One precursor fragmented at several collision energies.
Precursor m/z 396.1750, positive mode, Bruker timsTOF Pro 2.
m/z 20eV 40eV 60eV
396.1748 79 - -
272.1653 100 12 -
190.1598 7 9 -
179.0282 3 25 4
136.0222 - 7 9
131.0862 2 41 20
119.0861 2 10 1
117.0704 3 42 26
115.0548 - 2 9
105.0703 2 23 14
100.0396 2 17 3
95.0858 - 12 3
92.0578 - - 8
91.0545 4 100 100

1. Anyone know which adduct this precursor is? [M+H]+
2. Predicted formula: C22H25N3O2S
3. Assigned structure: CCC(c1ccccc1)C1CCCN1C(=O)CCc1nc(-c2cccs2)no1
